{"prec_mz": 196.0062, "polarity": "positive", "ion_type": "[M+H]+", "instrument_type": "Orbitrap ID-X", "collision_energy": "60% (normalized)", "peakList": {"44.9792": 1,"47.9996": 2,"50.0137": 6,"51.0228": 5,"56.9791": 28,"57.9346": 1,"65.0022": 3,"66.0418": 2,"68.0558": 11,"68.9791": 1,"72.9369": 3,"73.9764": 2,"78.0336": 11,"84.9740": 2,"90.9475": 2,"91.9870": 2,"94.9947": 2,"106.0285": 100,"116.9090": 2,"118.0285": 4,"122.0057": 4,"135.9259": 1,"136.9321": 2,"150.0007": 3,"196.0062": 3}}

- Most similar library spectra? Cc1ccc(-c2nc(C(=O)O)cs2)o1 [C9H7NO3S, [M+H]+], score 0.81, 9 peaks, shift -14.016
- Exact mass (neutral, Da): 194.9990
- Candidate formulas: C8H5NO3S (-0.5 ppm), C6H7F2NS2 (+0.6 ppm)
- Formula: C8H5NO3S
- Common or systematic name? 2-(2-furyl)-1,3-thiazole-4-carboxylic acid
- Identify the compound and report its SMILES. O=C(O)c1csc(-c2ccco2)n1
